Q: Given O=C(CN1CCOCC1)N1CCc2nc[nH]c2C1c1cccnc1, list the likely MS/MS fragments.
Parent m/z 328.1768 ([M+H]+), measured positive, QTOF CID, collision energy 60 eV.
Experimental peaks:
> 30 %:
100.076,130.066,157.077
5–30 %:
98.061,155.061,156.068,183.080,184.087
CCS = 181.2
